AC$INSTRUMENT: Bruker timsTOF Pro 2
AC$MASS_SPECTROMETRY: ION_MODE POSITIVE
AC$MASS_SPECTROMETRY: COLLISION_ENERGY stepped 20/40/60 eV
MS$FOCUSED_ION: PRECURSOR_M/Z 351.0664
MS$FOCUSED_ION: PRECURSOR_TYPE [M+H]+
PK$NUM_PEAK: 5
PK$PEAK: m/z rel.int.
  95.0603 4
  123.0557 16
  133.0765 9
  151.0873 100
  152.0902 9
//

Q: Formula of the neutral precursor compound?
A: C17H16Cl2N2O2
Q: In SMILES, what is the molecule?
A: O=C(CCc1ccc(Cl)cc1Cl)N1CCCc2cc[nH]c(=O)c21
